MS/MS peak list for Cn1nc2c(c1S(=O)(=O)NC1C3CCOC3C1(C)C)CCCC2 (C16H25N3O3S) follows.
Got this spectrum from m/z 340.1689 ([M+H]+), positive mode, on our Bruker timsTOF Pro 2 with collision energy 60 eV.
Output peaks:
• m/z: 216.0807 | I: 18
• m/z: 174.0339 | I: 28
• m/z: 138.0124 | I: 3 (C5H4N3S+)
• m/z: 137.1078 | I: 58 (C8H13N2+)
• m/z: 136.1000 | I: 15 (C8H12N2+)
• m/z: 135.0920 | I: 31 (C8H11N2+)
• m/z: 121.0764 | I: 93 (C7H9N2+)
• m/z: 108.0689 | I: 100 (C6H8N2+)
• m/z: 107.0607 | I: 9 (C6H7N2+)
• m/z: 105.0701 | I: 3 (C8H9+)
• m/z: 97.0648 | I: 2 (C6H9O+)
• m/z: 95.0607 | I: 32 (C5H7N2+)
• m/z: 94.0650 | I: 7 (C6H8N+)
• m/z: 94.0525 | I: 3 (C5H6N2+)
• m/z: 93.0449 | I: 9 (C5H5N2+)
• m/z: 91.0541 | I: 6 (C7H7+)
• m/z: 81.0575 | I: 3 (C5H7N+)
• m/z: 80.0497 | I: 5 (C5H6N+)
• m/z: 79.0543 | I: 4 (C6H7+)
• m/z: 77.0387 | I: 4 (C6H5+)
CCS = 178.4
